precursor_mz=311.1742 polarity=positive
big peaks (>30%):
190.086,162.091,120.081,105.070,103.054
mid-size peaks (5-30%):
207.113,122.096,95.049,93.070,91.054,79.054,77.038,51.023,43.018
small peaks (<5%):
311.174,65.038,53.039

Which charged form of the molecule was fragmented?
[M+H]+
Molecular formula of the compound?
C19H22N2O2
Which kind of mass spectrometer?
Orbitrap ID-X, MSn scans merged into one pseudo-MS2
CE:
NCE 15/20/40/60 merged
